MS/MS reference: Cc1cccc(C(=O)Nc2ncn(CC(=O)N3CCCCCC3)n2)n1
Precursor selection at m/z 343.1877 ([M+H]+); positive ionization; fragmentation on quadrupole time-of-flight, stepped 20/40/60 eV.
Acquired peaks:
|| peak_mz || int || annotation ||
|| 65.039 || 51 || C5H5+ ||
|| 92.050 || 916 || C6H6N+ ||
|| 98.097 || 99 || C6H12N+ ||
|| 120.045 || 85 || C7H6NO+ ||
|| 325.177 || 113 || C17H21N6O+ ||
|| 343.189 || 1000 || C17H23N6O2+ ||
Ion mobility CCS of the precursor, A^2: 188.9
